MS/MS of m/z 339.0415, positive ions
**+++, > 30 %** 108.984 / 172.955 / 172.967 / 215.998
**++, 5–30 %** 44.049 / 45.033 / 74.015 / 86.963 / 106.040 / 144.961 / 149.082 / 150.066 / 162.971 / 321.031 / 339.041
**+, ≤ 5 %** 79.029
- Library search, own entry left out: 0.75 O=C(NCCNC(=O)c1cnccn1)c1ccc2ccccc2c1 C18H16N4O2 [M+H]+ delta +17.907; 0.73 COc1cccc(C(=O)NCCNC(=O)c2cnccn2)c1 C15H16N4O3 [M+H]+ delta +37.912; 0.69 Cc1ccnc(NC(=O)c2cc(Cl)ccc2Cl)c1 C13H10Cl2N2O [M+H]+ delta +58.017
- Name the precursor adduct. [M+H]+
- What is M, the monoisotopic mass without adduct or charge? 338.0337
- Elemental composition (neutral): C14H12Cl2N4O2
- Key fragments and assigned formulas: 215.998 C9H8Cl2NO+; 172.955 C7H3Cl2O+; 108.984 C6H2Cl+
- Annotated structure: N(CCNC(=O)c1cnccn1)C(=O)c1ccc(Cl)cc1Cl
- Instrument: Orbitrap ID-X, MSn scans merged into one pseudo-MS2
- Collision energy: merged NCE 20/30/40/60
